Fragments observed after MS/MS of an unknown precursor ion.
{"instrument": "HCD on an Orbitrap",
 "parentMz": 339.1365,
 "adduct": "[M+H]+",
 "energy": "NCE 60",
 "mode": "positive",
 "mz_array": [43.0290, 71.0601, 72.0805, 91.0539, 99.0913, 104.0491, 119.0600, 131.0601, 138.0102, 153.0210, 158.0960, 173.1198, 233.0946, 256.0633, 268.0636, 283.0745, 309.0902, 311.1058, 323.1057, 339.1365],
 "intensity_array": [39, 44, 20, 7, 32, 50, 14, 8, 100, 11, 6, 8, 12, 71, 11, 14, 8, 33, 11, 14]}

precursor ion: C19H20ClN4+
fragments: 323.1057 C18H16ClN4+; 311.1058 C17H16ClN4+; 309.0902 C17H14ClN4+; 283.0745 C15H12ClN4+; 268.0636 C15H11ClN3+; 233.0946 C15H11N3+; 72.0805 C4H10N+
neutral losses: C2H4 (ethylene) to 311.1058
formula: C19H19ClN4
smiles: C(C)N(CC)c1nc(-c2ccc(Cl)cc2)nnc1-c1ccccc1
